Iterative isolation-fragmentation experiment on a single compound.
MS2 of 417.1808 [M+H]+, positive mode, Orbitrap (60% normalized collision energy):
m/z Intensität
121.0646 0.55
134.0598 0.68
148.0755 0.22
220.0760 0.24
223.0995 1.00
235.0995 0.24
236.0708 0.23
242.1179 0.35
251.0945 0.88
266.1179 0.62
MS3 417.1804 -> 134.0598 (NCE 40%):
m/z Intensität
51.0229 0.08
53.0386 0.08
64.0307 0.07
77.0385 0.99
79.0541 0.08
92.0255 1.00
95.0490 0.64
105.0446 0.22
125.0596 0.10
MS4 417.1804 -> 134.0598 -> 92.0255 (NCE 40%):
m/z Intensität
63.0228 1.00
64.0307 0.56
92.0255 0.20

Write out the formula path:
C25H25N2O4+ -(C17H17NO3)-> C8H8NO+ -(C2H4N)-> C6H4O+
Formula	C25H24N2O4
Smiles	c1c(OC)cccc1C1C=C(Nc2ccc(OC)cc2)C(=O)N1c1ccc(OC)cc1
Name	5-(3-methoxyphenyl)-1-(4-methoxyphenyl)-3-[(4-methoxyphenyl)amino]-1,5-dihydro-2H-pyrrol-2-one
